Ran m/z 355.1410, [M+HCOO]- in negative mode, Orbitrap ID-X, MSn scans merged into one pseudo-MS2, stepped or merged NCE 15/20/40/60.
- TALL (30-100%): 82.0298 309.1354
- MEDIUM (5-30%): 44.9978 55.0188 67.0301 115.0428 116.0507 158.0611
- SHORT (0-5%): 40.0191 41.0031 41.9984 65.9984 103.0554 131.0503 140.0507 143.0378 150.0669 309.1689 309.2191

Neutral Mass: 310.1430
Precursor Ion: C18H19N4O4-
Fragments: 309.1354 C17H17N4O2-; 158.0611 C10H8NO-; 116.0507 C8H6N-; 115.0428 C8H5N-; 82.0298 C4H4NO-
Neutral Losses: CH2O2 (formic acid from the adduct) to 309.1354
Formula: C17H18N4O2
Rdbe: 11
Groups: amide; benzene ring; imidazole
Smiles: Cc1onc(-c2ccccc2)c1C(=O)NCCCn1ccnc1
